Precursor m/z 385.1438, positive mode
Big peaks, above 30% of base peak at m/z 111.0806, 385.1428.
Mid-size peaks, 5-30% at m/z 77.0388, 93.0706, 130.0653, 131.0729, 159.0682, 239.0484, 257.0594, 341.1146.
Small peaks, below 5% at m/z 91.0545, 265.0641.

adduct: [M+H]+
formula: C17H24N2O6S
groups: carboxylic acid; aniline nitrogen; sulfonamide; benzene ring; morpholine
smiles: C(=O)(O)c1cc(S(N)(=O)=O)ccc1N1CC(C)OC2(CCOC(C)C2)C1
instrument: Bruker timsTOF Pro 2
collision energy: stepped 20/40/60 eV
ccs: 192.9
